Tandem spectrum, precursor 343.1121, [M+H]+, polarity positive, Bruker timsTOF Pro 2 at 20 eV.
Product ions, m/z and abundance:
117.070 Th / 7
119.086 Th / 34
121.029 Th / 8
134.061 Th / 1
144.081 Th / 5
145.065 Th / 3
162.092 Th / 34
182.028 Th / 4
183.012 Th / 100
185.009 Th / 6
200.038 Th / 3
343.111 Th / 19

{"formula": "C18H18N2O3S", "smiles": "CCc1ccccc1Cc1noc(-c2ccc(S(C)(=O)=O)cc2)n1"}
